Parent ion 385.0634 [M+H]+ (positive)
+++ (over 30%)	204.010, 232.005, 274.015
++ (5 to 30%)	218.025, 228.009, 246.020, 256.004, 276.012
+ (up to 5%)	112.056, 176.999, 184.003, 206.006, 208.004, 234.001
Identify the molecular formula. C17H12F4N2O2S
Q: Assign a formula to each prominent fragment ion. 276.012 C16H6NO2S+, 274.015 C11H7F3NO2S+, 256.004 C11H5F3NOS+, 246.020 C10H7F3NOS+, 228.009 C10H5F3NS+, 184.003 C8H4F2NS+, 112.056 C6H7FN+
Structure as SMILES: O=C(CC1Sc2ccc(C(F)(F)F)cc2NC1=O)Nc1ccc(F)cc1
Instrument: Bruker timsTOF Pro 2
CE: 20/40/60 eV combined
CCS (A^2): 185.6
